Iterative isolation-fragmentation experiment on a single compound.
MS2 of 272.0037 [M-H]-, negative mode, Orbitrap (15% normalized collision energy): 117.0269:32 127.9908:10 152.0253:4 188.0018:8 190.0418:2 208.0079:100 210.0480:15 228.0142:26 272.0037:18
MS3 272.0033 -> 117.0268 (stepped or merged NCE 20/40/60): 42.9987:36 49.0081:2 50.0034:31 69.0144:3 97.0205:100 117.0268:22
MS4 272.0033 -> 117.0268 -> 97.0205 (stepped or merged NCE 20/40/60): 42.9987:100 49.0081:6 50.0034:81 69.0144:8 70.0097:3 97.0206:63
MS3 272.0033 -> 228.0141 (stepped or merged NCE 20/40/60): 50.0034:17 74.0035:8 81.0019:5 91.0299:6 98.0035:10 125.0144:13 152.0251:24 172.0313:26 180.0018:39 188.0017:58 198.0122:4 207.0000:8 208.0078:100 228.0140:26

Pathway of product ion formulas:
C10H5ClF2N3O2- -(C6H2ClNO2)-> C4H3F2N2- -(FH)-> C4H2FN2-
C10H5ClF2N3O2- -(CO2)-> C9H5ClF2N3-
1. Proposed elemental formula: C10H6ClF2N3O2
2. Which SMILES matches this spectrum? O=C(O)c1cnn(-c2ncccc2Cl)c1C(F)F
